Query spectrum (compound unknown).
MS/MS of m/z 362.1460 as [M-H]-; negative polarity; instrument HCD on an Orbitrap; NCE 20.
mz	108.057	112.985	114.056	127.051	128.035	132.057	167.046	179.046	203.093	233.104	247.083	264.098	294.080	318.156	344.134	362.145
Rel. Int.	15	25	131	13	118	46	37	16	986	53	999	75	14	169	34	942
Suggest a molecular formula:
C16H21N5O5
State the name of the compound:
Pglu-his-pro
Structure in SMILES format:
O=C1CCC(C(=O)NC(Cc2cnc[nH]2)C(=O)N2CCCC2C(=O)O)N1
